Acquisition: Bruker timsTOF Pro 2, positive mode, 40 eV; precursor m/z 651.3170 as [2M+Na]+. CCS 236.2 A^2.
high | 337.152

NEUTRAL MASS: 314.1630
FORMULA: C18H22N2O3
PRECURSOR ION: C36H44N4NaO6+
FRAGMENTS: 337.152 C18H22N2NaO3+
